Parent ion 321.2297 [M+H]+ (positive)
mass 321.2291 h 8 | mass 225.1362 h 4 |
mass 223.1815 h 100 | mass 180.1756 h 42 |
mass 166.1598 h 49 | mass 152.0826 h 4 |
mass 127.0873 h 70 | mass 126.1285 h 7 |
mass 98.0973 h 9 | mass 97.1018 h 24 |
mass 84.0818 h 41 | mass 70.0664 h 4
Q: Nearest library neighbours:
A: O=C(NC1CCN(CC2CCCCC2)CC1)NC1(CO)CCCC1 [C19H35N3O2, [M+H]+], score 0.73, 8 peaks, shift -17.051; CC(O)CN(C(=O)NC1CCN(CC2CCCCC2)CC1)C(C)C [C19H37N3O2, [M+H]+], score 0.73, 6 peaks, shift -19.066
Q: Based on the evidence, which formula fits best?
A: C17H28N4O2
Q: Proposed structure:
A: CCc1nc(C(=O)NCC2CCCN2CC2CCCCC2)no1
Q: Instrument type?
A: Bruker timsTOF Pro 2
Q: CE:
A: 40 eV
Q: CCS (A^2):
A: 183.5
